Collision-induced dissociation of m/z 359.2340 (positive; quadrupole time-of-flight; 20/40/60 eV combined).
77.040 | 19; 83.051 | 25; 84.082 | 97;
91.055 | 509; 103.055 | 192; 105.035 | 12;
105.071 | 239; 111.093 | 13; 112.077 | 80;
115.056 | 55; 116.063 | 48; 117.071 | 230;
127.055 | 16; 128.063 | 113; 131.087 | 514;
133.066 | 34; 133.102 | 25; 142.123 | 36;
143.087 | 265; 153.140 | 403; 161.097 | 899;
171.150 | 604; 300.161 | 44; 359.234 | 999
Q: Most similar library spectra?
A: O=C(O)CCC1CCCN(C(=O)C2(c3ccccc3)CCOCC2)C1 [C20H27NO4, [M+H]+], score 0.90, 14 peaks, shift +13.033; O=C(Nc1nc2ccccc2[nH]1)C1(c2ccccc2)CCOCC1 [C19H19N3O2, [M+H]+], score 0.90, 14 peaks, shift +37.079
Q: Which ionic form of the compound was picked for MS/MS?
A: [M+H]+
Q: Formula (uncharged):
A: C21H30N2O3
Q: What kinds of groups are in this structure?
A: amide; benzene ring; piperidine
Q: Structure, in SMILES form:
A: CCCNC(=O)C1CCCN(C(=O)C2(c3ccccc3)CCOCC2)C1
Q: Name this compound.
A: 1-(4-phenyloxane-4-carbonyl)-N-propylpiperidine-3-carboxamide
